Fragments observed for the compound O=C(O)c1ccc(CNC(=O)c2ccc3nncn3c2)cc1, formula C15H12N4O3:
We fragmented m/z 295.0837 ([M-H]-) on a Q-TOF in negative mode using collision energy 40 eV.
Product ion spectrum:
118.040  16 "C6H4N3-"
118.048  4
143.035  9 "C7H3N4-"
143.040  4 "C9H5NO-"
161.047  100 "C7H5N4O-"
162.054  5 "C9H8NO2-"
CCS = 183.2
